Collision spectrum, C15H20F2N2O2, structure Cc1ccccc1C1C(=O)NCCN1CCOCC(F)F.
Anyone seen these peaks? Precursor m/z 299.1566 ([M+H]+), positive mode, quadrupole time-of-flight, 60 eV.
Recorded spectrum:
ion 138.073: 4 C5H10F2NO+
ion 131.073: 13 C9H9N+
ion 130.067: 17 C6H9FNO+
ion 129.070: 11 C10H9+
ion 128.063: 13 C10H8+
ion 128.050: 4 C9H6N+
ion 127.055: 4
ion 120.081: 5 C8H10N+
ion 119.086: 18
ion 118.066: 10 C5H9FNO+
ion 117.070: 10 C9H9+
ion 117.058: 17 C5H8FNO+
ion 115.055: 6 C6H8FO+
ion 109.047: 4 C4H7F2O+
ion 105.071: 100
ion 103.055: 34 C8H7+
ion 93.070: 5 C7H9+
ion 91.055: 22 C7H7+
ion 79.054: 19 C6H7+
ion 77.039: 26 C6H5+
